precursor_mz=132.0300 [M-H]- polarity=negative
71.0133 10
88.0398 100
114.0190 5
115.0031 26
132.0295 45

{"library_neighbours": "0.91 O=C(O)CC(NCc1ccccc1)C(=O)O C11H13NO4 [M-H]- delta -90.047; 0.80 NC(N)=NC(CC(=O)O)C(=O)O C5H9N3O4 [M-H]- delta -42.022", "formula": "C4H7NO4", "smiles": "NC(CC(=O)O)C(=O)O", "name": "L-aspartic acid", "reported_from": "Caenorhabditis elegans, Homo sapiens and 21 more", "instrument": "Orbitrap ID-X", "collision_energy": "NCE 20"}
